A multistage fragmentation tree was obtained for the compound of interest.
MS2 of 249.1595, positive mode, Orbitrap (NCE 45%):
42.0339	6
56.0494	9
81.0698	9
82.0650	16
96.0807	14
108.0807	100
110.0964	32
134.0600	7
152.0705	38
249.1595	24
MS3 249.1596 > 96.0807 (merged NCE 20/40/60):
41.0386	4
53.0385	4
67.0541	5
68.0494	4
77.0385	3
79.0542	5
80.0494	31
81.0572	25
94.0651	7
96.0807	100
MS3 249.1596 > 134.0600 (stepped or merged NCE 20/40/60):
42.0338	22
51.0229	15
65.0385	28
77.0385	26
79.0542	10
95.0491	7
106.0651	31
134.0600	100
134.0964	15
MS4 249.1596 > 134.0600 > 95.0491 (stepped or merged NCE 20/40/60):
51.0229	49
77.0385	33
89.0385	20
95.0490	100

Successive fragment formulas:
C14H21N2O2+ -(C8H11NO2)-> C6H10N+
C14H21N2O2+ -(C6H13NO)-> C8H8NO+ -(C2HN)-> C6H7O+
{"adduct": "[M+H]+", "formula": "C14H20N2O2", "smiles": "O=C(O)c1cc(C)n(C2CN3CCC2CC3)c1C"}
